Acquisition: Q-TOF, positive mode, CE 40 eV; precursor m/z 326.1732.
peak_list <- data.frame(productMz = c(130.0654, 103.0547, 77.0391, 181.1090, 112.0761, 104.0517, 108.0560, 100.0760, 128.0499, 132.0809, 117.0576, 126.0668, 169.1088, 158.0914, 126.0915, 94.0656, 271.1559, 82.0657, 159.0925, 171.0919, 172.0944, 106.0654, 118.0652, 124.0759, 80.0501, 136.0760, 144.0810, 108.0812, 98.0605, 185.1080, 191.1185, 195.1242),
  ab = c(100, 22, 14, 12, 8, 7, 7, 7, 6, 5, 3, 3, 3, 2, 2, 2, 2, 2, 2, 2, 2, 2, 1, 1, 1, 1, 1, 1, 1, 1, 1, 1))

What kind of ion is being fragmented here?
[M+H]+
Proposed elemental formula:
C16H19N7O
Top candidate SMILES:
c1ccc(-n2cc(CN3CCOC(Cn4cncn4)C3)nn2)cc1
State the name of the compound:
4-[(1-phenyl-1H-1,2,3-triazol-4-yl)methyl]-2-[(1H-1,2,4-triazol-1-yl)methyl]morpholine
